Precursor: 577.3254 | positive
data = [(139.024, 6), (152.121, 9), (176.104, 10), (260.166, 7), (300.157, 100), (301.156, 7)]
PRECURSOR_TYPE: [2M+Na]+
Which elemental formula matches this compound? C16H23NO3
Exercise: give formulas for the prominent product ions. 300.157 C16H23NNaO3+; 260.166 C16H22NO2+; 176.104 C9H15NNaO+; 152.121 C10H16O+
Structure, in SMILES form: c1cc(O)ccc1CN(C)C(=O)CC1CCCCC1O
Instrument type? Bruker timsTOF Pro 2
Collision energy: 60 eV
CCS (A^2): 233.9
